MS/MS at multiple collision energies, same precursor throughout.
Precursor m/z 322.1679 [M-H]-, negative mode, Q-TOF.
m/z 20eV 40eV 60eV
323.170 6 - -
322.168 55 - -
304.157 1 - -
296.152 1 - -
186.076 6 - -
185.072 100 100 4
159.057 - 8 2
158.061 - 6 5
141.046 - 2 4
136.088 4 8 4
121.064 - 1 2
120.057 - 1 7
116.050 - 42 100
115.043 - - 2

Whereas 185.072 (C11H9N2O-) is the most intense fragment under gentle conditions, 116.050 (C8H6N-) prevails under harsh ones.
Assign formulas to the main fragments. 185.072 C11H9N2O-; 116.050 C8H6N-. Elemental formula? C18H21N5O. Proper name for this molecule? 7-[8-methyl-3-(propan-2-yl)-5H,6H,7H,8H-[1,2,4]triazolo[4,3-a]pyrazine-7-carbonyl]-1H-indole. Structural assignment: CC(C)c1nnc2n1CCN(C(=O)c1cccc3cc[nH]c13)C2C.
